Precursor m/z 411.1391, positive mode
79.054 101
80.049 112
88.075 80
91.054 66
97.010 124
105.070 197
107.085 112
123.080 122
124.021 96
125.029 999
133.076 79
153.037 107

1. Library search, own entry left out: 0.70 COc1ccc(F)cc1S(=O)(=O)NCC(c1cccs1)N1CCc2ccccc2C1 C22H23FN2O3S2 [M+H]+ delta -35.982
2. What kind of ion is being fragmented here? [M+H]+
3. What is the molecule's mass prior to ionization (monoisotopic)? 410.1334
4. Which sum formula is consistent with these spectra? C19H26N2O4S2
5. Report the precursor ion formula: C19H27N2O4S2+
6. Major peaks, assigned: 125.029 C6H7NS+, 105.070 C8H9+, 97.010 C5H5S+
7. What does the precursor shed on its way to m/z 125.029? C13H20NO4S
8. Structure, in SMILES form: COc1cc(C)c(C)cc1S(=O)(=O)NCC(c1cccs1)N1CCOCC1
9. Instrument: Orbitrap ID-X
10. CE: NCE 60%
